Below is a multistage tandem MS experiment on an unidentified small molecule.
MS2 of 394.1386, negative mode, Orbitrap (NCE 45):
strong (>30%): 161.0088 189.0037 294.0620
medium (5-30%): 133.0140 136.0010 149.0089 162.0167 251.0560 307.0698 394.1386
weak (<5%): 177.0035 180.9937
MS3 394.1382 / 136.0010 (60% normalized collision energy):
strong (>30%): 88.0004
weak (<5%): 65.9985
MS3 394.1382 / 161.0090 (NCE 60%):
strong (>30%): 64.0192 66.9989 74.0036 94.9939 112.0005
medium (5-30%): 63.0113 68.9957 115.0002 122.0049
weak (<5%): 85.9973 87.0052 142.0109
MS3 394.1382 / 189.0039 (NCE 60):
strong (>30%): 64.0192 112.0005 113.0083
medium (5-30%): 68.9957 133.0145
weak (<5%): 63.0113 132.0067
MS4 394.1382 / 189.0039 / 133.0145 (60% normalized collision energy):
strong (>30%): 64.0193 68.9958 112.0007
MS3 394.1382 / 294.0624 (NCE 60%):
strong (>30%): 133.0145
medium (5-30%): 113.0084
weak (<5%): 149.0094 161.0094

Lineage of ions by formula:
C19H19F3N3O3-, minus C13H17N2O2 gives C6H2F3NO-
C19H19F3N3O3-, minus C12H17N2O gives C7H2F3NO2-, minus C2O2 gives C5H2F3N-
C19H19F3N3O3-, minus C5H10NO gives C14H9F3N2O2-
1. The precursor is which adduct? [M-H]-
2. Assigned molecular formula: C19H20F3N3O3
3. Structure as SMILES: O=C(NC(CN1CCOCC1)c1ccccc1)c1cc(C(F)(F)F)c[nH]c1=O
